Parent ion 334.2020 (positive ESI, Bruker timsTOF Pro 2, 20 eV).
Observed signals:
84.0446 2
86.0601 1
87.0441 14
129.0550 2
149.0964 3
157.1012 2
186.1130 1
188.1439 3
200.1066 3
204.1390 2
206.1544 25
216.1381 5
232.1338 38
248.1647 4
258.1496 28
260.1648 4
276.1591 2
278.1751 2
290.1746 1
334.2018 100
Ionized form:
[M+H]+
Empirical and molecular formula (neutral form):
C19H27NO4
Substructures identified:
amide, benzene ring, morpholine
SMILES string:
Cc1ccc(C)c(C2CN(C(=O)CC3OCCCO3)C(C)CO2)c1
